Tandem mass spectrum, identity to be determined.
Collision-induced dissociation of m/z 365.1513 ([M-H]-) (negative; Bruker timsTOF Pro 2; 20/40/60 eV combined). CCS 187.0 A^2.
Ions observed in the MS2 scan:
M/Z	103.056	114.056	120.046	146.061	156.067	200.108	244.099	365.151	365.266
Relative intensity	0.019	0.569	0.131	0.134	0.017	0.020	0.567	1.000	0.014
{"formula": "C21H22N2O4", "smiles": "O=C(CC(NC(=O)c1ccccc1)c1ccccc1)NCC1(C(=O)O)CC1"}
